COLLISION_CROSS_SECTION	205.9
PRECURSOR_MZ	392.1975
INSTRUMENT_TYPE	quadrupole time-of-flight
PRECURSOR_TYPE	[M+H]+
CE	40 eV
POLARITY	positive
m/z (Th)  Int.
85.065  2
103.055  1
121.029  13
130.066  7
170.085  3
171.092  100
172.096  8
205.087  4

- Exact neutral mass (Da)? 391.1896
- Candidate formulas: C23H25N3O3 (+1.6 ppm), C14H28F3N3O6 (-7.1 ppm), C14H32F2N3O3PS (+8.2 ppm); 81 CHNOPSFCl formulas within 10 ppm
- Assigned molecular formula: C23H25N3O3
- Which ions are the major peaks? 171.092 C11H11N2+; 130.066 C9H8N+; 121.029 C7H5O2+
- Annotation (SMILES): Cn1ccnc1C(NC(=O)c1ccc(OCC2CCCO2)cc1)c1ccccc1
- Which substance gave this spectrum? N-[(1-methyl-1H-imidazol-2-yl)(phenyl)methyl]-4-[(oxolan-2-yl)methoxy]benzamide
